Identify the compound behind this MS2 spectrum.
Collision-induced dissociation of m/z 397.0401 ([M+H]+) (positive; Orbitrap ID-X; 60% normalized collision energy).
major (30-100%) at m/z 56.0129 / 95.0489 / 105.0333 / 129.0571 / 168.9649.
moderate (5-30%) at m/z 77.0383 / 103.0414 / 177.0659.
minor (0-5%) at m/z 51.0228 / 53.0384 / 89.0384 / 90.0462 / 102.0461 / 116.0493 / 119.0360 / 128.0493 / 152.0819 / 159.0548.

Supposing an [M+H]+ ion, M works out to 397.0401 - 1.0073 = 396.0328 Da.
The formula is C17H13BrN6O (-1.5 ppm, RDBE 14).
The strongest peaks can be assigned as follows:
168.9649 C7H6Br+, loss of C10H8N6O
90.0462 C7H6+, loss of C10H8BrN6O
77.0383 C6H5+, loss of C11H9BrN6O; phenyl
Fragmentation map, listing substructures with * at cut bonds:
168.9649 *Cc1ccccc1Br
90.0462 *Cc1ccccc1*
77.0383 *c1ccccc1
The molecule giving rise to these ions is Brc1ccccc1Cc1nnn(Cc2noc(-c3ccccc3)n2)n1 (C17H13BrN6O).
